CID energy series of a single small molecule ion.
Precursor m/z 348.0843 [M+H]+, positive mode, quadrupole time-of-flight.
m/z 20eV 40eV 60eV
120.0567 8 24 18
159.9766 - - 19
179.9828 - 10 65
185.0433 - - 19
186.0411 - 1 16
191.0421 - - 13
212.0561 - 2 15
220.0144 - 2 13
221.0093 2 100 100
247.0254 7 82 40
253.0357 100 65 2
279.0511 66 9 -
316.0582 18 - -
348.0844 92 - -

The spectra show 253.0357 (C9H9ClF3N2O+) as the strongest signal at low energy, with 221.0093 (C8H5ClF3N2+) taking its place at high energy.
FRAGMENTS: 316.0582 C12H10ClF3N5+; 279.0511 C11H11ClF3N2O+; 253.0357 C9H9ClF3N2O+; 247.0254 C10H7ClF3N2+; 221.0093 C8H5ClF3N2+; 220.0144 C9H6ClF3N+; 179.9828 C6H2ClF3N+
FORMULA: C13H13ClF3N5O
NAME: 3-chloro-2-[(2S,4R)-4-methoxy-2-(1H-1,2,4-triazol-5-yl)pyrrolidin-1-yl]-5-(trifluoromethyl)pyridine
SMILES: COC1CC(c2ncn[nH]2)N(c2ncc(C(F)(F)F)cc2Cl)C1
